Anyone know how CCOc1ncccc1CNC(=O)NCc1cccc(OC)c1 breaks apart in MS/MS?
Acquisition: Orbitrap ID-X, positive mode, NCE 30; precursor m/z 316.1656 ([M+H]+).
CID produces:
low abundance:
151.0496 / 134.0597 / 124.0752
less abundant:
228.1018 / 125.0704 / 121.0643 / 110.0595
abundant:
136.0752 / 108.0439
